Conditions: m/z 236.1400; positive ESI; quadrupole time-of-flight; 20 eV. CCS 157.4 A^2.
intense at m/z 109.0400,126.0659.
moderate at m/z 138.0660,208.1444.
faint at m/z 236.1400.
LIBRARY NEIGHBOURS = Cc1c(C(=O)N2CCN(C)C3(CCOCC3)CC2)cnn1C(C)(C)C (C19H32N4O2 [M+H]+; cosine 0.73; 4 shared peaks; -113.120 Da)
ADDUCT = [M+H-H2O]+
FORMULA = C12H19N3O3
SMILES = CCC(CC)(CNC(=O)c1cc(C)[nH]n1)C(=O)O
